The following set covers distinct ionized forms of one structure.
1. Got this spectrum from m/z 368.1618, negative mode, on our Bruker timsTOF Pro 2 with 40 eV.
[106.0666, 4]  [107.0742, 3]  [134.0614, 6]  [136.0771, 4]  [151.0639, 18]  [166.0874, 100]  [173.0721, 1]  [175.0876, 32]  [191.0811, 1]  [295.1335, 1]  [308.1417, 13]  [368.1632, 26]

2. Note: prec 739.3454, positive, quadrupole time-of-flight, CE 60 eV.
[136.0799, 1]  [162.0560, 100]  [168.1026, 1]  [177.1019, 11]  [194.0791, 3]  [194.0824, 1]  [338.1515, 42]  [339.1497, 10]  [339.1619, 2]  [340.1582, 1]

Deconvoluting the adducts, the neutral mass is 369.1691 from 368.1618 as [M-H]-; 369.1691 from 739.3454 as [2M+H]+.
- Formula: C20H23N3O4
- Interpreted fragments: from the [2M+H]+ precursor, 338.1515 C19H20N3O3+, 177.1019 C10H13N2O+, 162.0560 C9H8NO2+
- Resolved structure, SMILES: CCc1[nH]c(C(=O)Nc2ccc(N3CCCC3=O)cc2)c(C)c1C(=O)OC
- Structure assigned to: methyl 2-ethyl-4-methyl-5-{[4-(2-oxopyrrolidin-1-yl)phenyl]carbamoyl}-1H-pyrrole-3-carboxylate
